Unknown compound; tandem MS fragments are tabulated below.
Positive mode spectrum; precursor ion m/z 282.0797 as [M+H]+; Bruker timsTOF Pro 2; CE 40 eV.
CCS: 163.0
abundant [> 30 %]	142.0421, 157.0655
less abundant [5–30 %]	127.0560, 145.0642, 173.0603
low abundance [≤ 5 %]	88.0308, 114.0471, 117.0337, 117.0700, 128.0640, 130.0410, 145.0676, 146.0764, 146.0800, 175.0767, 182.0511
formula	C13H15NO4S
smiles	COc1ccc2cc(S(=O)(=O)NCCO)ccc2c1
